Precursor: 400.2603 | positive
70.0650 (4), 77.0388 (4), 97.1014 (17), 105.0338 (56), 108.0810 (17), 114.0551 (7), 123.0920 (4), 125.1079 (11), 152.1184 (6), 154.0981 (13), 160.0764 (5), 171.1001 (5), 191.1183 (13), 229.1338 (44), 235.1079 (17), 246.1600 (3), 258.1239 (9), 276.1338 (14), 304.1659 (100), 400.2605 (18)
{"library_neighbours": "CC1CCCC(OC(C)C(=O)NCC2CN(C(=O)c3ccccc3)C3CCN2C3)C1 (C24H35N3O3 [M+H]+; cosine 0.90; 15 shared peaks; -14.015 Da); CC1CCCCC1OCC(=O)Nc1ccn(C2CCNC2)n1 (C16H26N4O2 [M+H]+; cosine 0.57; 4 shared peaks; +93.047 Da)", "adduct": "[M+H]+", "formula": "C23H33N3O3", "diagnostic_ions": "105.0338 = benzoyl", "name": "N-({4-benzoyl-1,4-diazabicyclo[3.2.1]octan-2-yl}methyl)-2-[(2-methylcyclohexyl)oxy]acetamide", "smiles": "C(NC(=O)COC1CCCCC1C)C1CN(C(=O)c2ccccc2)C2CCN1C2", "instrument": "Bruker timsTOF Pro 2", "collision_energy": "40 eV", "ccs": "210.4"}
